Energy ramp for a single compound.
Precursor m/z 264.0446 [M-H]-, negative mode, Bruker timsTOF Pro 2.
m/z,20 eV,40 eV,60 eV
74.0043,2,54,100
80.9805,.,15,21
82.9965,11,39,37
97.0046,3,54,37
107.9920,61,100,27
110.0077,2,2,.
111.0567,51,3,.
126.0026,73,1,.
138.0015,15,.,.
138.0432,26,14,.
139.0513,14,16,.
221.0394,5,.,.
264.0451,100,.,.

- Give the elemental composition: C11H11N3O3S
- Putative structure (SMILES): C=CCNC(=O)Cn1nc(-c2cccs2)oc1=O
